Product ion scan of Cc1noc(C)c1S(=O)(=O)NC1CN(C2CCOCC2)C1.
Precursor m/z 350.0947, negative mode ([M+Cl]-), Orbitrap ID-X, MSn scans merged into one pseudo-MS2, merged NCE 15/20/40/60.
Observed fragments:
63.962 (35) / 64.970 (23) / 95.061 (5) / 96.045 (4) / 105.997 (10) / 110.061 (2) / 201.034 (48) / 219.081 (9) / 314.118 (100)
